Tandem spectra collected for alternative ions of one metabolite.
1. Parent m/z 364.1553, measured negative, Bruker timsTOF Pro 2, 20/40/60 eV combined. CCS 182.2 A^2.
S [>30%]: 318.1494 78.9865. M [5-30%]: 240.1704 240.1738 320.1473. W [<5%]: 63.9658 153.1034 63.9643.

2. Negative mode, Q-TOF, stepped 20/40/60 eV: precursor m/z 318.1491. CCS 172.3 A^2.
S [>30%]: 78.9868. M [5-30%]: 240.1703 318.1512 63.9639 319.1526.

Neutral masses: 319.1571 from 364.1553 as [M+HCOO]-; 319.1564 from 318.1491 as [M-H]-.
1. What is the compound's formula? C13H25N3O4S
2. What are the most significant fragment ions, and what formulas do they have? from the [M-H]- precursor, 240.1703 C12H22N3O2-, 78.9868 CH3O2S-, 63.9639 O2S-
3. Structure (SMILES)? CN(CC(=O)NC1CCCC1N1CCC(O)C1)S(C)(=O)=O
4. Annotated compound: N-[(1R,2S)-2-(3-hydroxypyrrolidin-1-yl)cyclopentyl]-2-(N-methylmethanesulfonamido)acetamide
